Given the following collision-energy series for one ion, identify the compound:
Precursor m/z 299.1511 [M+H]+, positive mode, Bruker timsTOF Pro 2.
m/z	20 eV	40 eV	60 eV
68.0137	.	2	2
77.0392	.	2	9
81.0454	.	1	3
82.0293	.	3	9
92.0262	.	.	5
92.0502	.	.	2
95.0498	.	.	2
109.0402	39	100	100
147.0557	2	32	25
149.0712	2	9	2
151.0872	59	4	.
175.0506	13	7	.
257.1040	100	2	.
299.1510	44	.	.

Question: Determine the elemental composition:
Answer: C16H18N4O2
Question: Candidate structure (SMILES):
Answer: COc1ccc(-c2noc(-c3cnn(C(C)C)c3C)n2)cc1
